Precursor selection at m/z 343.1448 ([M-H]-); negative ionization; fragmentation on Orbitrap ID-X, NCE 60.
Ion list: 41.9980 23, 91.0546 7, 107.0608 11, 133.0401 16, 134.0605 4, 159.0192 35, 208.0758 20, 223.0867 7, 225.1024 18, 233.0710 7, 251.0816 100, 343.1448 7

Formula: C22H20N2O2
Smiles: c1cc(C(=O)Nc2cccc(NC(=O)c3ccc(C)cc3)c2)ccc1C
